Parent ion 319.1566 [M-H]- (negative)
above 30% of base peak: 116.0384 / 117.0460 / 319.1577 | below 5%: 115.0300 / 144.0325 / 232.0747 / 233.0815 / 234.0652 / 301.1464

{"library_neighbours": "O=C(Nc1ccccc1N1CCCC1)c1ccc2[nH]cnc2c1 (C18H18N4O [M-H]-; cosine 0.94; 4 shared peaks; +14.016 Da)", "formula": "C19H20N4O", "rdbe": "12", "smiles": "O=C(Nc1ccccc1N1CCCCC1)c1ccc2[nH]cnc2c1", "instrument": "Bruker timsTOF Pro 2", "collision_energy": "40 eV", "ccs": "182.0"}
